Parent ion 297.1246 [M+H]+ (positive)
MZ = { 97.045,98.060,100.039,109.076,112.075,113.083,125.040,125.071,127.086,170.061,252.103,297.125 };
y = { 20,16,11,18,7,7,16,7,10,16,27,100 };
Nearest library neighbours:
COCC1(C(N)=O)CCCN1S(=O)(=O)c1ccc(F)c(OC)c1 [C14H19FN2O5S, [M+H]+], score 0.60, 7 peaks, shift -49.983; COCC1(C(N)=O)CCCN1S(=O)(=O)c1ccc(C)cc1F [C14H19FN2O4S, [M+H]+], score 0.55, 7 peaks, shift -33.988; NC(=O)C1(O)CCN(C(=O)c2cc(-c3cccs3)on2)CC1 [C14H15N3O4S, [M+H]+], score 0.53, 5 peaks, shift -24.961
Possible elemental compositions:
C14H17FN2O4 (+0.3 ppm), C11H22Cl2N4O (+0.9 ppm), C15H13FN6 (-4.2 ppm); 17 CHNOPSFCl formulas within 5 ppm
Anyone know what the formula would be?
C14H17FN2O4
Which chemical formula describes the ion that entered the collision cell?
C14H18FN2O4+
NEUTRAL_LOSSES:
CH3NO (formamide (or NH3 + CO)) to 252.103
Candidate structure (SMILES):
C(=O)(COc1ccccc1F)N1CCC(O)(C(N)=O)CC1
Instrument:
Orbitrap ID-X, MSn scans merged into one pseudo-MS2
Which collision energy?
stepped or merged NCE 15/20/40/60
